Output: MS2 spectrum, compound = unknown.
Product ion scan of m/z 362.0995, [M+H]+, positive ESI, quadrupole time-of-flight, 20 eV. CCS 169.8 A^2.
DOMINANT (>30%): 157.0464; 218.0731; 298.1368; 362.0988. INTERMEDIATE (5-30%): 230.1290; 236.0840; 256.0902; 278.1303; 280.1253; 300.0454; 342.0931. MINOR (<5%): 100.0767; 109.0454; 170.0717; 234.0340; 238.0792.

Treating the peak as [M+H]+ leaves a neutral of 362.0995 - 1.0073 = 361.0922 Da.
10 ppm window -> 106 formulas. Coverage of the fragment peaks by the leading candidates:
C11H18F3N3O5S +0.8 ppm, 73%
C17H19N3O2S2 +1.0 ppm, 79%
C16H21ClFNO3S +2.1 ppm, 94%
C15H21FNO4PS +2.6 ppm, 97%
C14H17F2N3O4S +4.0 ppm, 100%
Fragment-based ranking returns C14H17F2N3O4S; error = +4.0 ppm, RDBE = 7.
How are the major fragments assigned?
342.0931 C14H17FN3O4S+, loss of hydrogen fluoride (FH)
300.0454 C11H11FN3O4S+, loss of C3H7F
157.0464 C8H7F2O+, loss of C6H11N3O3S
Cleavage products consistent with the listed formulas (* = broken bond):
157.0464 *Cc1ccccc1OC(F)F
Final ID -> CCCn1c(CO)nnc1S(=O)(=O)Cc1ccccc1OC(F)F | C14H17F2N3O4S
